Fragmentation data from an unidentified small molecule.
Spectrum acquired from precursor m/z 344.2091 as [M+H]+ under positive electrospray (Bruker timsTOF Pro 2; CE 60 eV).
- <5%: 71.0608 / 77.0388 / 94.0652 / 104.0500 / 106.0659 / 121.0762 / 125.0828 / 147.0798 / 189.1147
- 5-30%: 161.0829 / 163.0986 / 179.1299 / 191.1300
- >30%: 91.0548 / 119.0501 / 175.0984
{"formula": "C18H25N5O2", "groups": "amide, alcohol, aniline nitrogen, benzene ring", "name": "N-{[(1R,2R,4S)-4-[5-(dimethylamino)-4H-1,2,4-triazol-3-yl]-2-hydroxycyclopentyl]methyl}-3-methylbenzamide", "smiles": "Cc1cccc(C(=O)NCC2CC(c3nnc(N(C)C)[nH]3)CC2O)c1"}
